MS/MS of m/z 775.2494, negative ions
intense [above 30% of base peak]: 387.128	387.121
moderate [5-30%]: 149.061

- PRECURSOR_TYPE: [2M-H]-
- Chemical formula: C19H21ClN4O3
- Give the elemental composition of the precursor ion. C38H41Cl2N8O6-
- Major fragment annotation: 149.061 C9H9O2-
- Give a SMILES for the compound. O=C(NCC(Cc1ccccc1)C(=O)O)c1nc(N2CCCC2)ncc1Cl
- Instrument: Bruker timsTOF Pro 2
- Energy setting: 60 eV
- CCS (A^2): 271.7
